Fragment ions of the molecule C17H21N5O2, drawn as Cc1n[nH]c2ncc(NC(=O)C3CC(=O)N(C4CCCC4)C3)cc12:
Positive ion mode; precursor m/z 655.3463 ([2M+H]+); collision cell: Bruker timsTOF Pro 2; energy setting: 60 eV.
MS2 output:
m/z,norm. int.,assignment
98.0967,8,C6H12N+
149.0832,4,C7H9N4+
203.0938,19,C10H11N4O+
231.0884,100,C11H11N4O2+
243.0885,5,C12H11N4O2+
260.1158,29,C12H14N5O2+
328.1779,27,C17H22N5O2+
CCS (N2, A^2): 258.9
